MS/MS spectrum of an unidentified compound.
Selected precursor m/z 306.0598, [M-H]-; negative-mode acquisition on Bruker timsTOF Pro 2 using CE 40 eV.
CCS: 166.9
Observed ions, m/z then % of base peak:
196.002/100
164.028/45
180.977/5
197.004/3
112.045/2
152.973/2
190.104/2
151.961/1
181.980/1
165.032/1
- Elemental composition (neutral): C11H13N7S2
- Give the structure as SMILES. Cn1c(SCCCc2nnn[nH]2)nnc1-c1cccs1
